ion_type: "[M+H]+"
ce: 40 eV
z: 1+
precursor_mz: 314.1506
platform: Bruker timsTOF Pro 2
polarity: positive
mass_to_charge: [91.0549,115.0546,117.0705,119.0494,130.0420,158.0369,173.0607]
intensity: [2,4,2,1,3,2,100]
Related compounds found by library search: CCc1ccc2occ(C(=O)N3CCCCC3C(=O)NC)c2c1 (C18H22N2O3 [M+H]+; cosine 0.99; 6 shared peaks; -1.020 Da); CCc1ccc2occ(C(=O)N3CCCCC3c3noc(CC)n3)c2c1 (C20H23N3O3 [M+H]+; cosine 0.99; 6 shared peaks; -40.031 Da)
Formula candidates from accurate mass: C17H19N3O3 (+2.2 ppm), C16H24ClNO3 (-3.7 ppm), C12H25FNO5P (-6.8 ppm); 35 CHNOPSFCl formulas within 10 ppm
Formula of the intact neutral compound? C17H19N3O3
Enter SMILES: CCc1ccc2occ(C(=O)NC(C)(C)c3noc(C)n3)c2c1
